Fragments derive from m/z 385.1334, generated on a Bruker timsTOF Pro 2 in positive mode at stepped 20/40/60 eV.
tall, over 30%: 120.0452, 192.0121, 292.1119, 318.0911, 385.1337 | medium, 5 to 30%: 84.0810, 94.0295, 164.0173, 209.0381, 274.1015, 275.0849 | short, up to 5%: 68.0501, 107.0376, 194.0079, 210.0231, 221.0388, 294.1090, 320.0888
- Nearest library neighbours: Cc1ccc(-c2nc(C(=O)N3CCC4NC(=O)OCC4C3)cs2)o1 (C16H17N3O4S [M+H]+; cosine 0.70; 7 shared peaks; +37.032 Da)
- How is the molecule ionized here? [M+H]+
- What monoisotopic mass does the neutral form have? 384.1256
- Candidate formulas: C19H20N4O3S (+1.3 ppm), C17H27Cl2FO4 (-2.4 ppm), C10H21ClN8O6 (-3.0 ppm), C18H24O7S (+4.8 ppm), C13H18FN8O3P (+9.8 ppm); 134 CHNOPSFCl formulas within 10 ppm
- Formula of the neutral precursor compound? C19H20N4O3S
- For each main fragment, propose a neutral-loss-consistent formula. 292.1119 C14H18N3O2S+, 192.0121 C9H6NO2S+, 120.0452 C7H6NO+
- List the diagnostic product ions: 84.0810 = tetrahydropyridinium (piperidine type)
- Any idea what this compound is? N-{1-[2-(5-methylfuran-2-yl)-1,3-thiazole-4-carbonyl]piperidin-4-yl}-1H-pyrrole-2-carboxamide
- Molecular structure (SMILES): c1(C)ccc(-c2nc(C(=O)N3CCC(NC(=O)c4ccc[nH]4)CC3)cs2)o1
